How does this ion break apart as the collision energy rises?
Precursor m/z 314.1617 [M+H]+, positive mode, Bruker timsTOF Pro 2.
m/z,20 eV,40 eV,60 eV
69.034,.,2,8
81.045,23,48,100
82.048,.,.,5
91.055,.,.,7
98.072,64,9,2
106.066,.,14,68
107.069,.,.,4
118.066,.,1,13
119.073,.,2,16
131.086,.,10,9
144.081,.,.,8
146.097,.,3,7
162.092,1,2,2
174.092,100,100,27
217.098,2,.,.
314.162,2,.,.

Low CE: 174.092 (C11H12NO+) most intense. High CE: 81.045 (C4H5N2+) most intense.
{"fragments": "174.092 C11H12NO+; 119.073 C8H9N+; 118.066 C8H8N+; 106.066 C7H8N+; 98.072 C4H8N3+; 81.045 C4H5N2+", "formula": "C16H19N5O2", "smiles": "O=C(NCc1ccc(N2CCCC2=O)cc1)NCc1cc[nH]n1"}
